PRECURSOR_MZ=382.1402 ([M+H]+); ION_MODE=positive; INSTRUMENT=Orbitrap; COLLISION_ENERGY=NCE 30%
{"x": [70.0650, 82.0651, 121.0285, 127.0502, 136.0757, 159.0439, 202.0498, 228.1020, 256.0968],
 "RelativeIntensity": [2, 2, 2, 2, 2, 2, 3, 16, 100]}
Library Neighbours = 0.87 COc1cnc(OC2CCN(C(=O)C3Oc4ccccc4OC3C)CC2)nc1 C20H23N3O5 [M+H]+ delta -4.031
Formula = C20H19N3O5
Precursor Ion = C20H20N3O5+
Smiles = COc1cncc(OC2CCCN(C(=O)c3cc(=O)c4ccccc4o3)C2)n1
